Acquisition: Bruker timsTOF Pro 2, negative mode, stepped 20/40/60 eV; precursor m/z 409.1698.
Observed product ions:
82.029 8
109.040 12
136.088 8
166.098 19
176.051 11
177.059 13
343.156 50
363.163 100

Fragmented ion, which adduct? [M+HCOO]-. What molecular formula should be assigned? C18H22F2N4O2. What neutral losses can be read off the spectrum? CH2O2 (formic acid from the adduct) to 363.163. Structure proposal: CCC(NC(=O)N1CCOC(c2cnn(C)c2)C1)c1ccc(F)cc1F.
